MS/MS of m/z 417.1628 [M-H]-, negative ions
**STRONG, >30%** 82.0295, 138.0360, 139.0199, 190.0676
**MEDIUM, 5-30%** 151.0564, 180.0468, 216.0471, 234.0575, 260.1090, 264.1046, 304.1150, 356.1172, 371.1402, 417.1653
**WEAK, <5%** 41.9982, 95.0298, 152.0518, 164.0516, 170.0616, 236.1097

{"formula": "C25H23FN2O3", "groups": "amide; alcohol; benzene ring; pyrrolidine; aryl fluoride", "smiles": "N(Cc1ccc(-c2ccccc2)cc1)C(=O)C1CC(O)CN1C(=O)c1ccc(F)cc1", "instrument": "Orbitrap ID-X", "collision_energy": "30% (normalized)"}
